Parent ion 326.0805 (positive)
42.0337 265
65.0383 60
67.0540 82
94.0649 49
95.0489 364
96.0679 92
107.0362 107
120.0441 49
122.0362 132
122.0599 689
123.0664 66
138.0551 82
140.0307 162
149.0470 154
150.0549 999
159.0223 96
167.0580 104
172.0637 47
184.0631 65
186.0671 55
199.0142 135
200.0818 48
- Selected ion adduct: [M+H]+
- Enter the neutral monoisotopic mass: 325.0732
- Possible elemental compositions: C13H15N3O5S (-0.1 ppm), C9H11F4N7S (-0.2 ppm), C10H19ClF3NO3S (+1.8 ppm); 39 CHNOPSFCl formulas within 5 ppm
- Neutral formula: C13H15N3O5S
- What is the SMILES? O=S(=O)(Nc1cc(OC)ccc1C(=O)O)c1cn(C)nc1C
- What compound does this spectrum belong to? 2-(1,3-dimethyl-1H-pyrazole-4-sulfonamido)-4-methoxybenzoic acid
- Instrument: Orbitrap ID-X
- Collision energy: NCE 60%
